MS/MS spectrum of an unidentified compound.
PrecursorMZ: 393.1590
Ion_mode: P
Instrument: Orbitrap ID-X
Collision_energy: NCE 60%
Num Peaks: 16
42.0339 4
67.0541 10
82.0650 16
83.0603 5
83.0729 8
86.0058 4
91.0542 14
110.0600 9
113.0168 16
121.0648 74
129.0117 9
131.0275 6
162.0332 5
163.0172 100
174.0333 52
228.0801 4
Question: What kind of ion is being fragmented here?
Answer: [M+H]+
Question: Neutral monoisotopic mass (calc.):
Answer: 392.1518
Question: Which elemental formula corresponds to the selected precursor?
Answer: C18H25N4O4S+
Question: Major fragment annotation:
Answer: 174.0333 C5H8N3O2S+, 121.0648 C8H9O+, 91.0542 C7H7+, 82.0650 C5H8N+, 67.0541 C5H7+
Question: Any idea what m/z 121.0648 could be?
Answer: C8H9O+
Question: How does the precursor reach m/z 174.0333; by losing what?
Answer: C13H17NO2
Question: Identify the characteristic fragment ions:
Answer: 91.0542 = benzyl/tropylium
Question: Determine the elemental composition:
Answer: C18H24N4O4S
Question: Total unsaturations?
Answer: 9
Question: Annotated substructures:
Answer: amide, methoxy, sulfonamide, benzene ring, piperidine, imidazole
Question: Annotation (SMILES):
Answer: COc1cccc(CNC(=O)C2CCN(S(=O)(=O)c3cn(C)cn3)CC2)c1
Question: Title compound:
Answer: N-[(3-METHOXYPHENYL)METHYL]-1-[(1-METHYL-1H-IMIDAZOL-4-YL)SULFONYL]PIPERIDINE-4-CARBOXAMIDE
